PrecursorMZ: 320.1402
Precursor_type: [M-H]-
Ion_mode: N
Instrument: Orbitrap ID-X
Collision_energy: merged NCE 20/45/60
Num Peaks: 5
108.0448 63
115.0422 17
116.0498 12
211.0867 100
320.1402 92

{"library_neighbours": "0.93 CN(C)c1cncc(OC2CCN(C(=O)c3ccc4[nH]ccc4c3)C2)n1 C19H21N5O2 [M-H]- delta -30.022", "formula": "C19H19N3O2", "groups": "amide; benzene ring; pyridine; indole; pyrrolidine", "smiles": "Cc1ccc(OC2CCN(C(=O)c3ccc4cc[nH]c4c3)C2)nc1"}
